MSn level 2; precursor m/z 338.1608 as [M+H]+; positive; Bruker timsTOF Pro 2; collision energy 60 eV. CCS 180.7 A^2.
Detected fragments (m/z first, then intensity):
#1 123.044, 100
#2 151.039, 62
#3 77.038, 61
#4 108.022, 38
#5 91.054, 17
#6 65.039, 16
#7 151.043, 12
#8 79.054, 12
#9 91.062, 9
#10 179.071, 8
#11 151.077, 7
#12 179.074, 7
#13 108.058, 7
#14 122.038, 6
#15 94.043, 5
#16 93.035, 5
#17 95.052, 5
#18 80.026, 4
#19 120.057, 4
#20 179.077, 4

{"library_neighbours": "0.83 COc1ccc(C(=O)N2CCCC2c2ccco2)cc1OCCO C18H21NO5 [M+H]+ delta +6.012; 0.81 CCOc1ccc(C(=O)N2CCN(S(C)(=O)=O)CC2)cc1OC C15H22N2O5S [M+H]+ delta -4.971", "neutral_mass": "337.1525", "formula": "C17H23NO6", "fragments": "151.039 C8H7O3+; 123.044 C7H7O2+; 77.038 C6H5+", "diagnostic_ions": "77.038 = phenyl", "smiles": "O1CCC(N(CC(=O)O)C(=O)c2ccc(OC)c(OCC)c2)CC1"}
